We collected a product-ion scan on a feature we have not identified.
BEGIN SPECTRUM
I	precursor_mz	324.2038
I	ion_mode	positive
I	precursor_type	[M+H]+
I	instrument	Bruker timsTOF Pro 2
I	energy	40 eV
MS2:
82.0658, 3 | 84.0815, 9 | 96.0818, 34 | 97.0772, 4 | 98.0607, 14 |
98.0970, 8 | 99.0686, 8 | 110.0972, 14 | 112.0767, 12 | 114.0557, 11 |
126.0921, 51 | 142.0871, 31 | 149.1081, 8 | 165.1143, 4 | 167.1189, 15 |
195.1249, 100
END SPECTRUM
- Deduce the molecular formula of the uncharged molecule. C15H25N5O3
- Please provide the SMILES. O=C(CCN1CCCC(O)(Cn2ccnn2)C1)N1CCOCC1
